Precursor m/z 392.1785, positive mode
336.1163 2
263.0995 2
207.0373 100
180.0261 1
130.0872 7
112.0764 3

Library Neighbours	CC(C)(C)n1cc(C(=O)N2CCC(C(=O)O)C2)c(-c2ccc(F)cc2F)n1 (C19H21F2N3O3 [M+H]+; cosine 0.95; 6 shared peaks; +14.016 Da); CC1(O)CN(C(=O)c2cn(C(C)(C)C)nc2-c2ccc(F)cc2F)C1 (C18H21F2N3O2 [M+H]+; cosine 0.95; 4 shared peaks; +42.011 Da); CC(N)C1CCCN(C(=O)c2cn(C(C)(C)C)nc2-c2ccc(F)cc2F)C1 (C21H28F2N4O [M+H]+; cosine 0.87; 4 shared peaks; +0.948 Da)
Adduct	[M+H]+
Neutral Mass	391.1707
Formula	C20H23F2N3O3
Smiles	C(=O)(c1cn(C(C)(C)C)nc1-c1ccc(F)cc1F)N1CCC(C(=O)O)CC1
Instrument	Bruker timsTOF Pro 2
Collision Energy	40 eV
Ccs	194.2
